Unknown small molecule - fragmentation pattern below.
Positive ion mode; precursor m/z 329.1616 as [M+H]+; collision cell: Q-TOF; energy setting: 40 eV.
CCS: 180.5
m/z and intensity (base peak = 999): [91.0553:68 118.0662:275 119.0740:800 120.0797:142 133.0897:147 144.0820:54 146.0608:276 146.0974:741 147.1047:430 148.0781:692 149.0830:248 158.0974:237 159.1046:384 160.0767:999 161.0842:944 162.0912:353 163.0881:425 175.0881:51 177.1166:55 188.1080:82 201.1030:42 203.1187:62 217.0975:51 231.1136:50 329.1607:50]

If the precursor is [M+H]+, then M = 329.1616 - 1.0073 = 328.1543 Da.
Neutral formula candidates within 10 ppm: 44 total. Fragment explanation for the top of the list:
C14H21FN4O4 -1.1 ppm, 98%
C17H20N4O3 +2.4 ppm, 100%
C14H24N4O3S -7.9 ppm, 99%
Of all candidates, C17H20N4O3 explains the product ions best (+2.4 ppm, RDBE 10).
Consistent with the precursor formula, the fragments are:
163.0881 C9H11N2O+, loss of C8H10N2O2
160.0767 C10H10NO+, loss of C7H11N3O2
148.0781 C9H10NO+, loss of C8H11N3O2
146.0608 C9H8NO+, loss of C8H13N3O2
119.0740 C8H9N+, loss of C9H12N3O3
Explained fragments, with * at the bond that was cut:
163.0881 *NC(=O)c1ccnc(C2CC2)c1
148.0781 *C(=O)c1ccnc(C2CC2)c1
146.0608 *C(=O)c1ccnc(C2CC2)c1
119.0740 *c1ccnc(C2CC2)c1
Identity: 2-cyclopropyl-N-[(3S,4S)-4-[(1-methyl-1H-pyrazol-4-yl)oxy]oxolan-3-yl]pyridine-4-carboxamide, C17H20N4O3, structure Cn1cc(OC2COCC2NC(=O)c2ccnc(C3CC3)c2)cn1.
